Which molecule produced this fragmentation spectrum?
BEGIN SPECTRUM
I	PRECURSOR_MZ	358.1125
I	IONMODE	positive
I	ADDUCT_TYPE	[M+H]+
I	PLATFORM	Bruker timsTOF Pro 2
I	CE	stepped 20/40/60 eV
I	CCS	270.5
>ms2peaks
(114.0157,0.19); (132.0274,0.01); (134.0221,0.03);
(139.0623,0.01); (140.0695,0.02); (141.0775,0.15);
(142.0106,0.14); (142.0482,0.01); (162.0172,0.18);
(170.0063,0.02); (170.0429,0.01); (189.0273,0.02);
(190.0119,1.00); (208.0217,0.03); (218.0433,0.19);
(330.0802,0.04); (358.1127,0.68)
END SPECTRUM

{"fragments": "330.0802 C12H11F3N5O3+, 218.0433 C9H7F3NO2+, 190.0119 C7H3F3NO2+, 162.0172 C6H3F3NO+, 141.0775 C5H9N4O+", "neutral_losses": "C2H4 (ethylene) to 330.0802", "formula": "C14H14F3N5O3", "smiles": "CCOc1nc(C(F)(F)F)ccc1C(=O)N1CCn2c(n[nH]c2=O)C1"}
